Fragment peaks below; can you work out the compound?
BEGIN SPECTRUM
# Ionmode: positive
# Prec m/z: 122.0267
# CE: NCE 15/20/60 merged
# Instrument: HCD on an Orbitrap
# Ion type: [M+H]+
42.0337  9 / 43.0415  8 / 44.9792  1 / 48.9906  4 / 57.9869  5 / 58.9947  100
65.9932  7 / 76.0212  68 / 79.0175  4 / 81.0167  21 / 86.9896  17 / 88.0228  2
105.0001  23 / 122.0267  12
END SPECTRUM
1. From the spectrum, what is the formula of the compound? C3H7NO2S
2. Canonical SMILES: NC(CS)C(=O)O
3. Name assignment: L-cysteine
4. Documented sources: Homo sapiens, Escherichia coli, among others
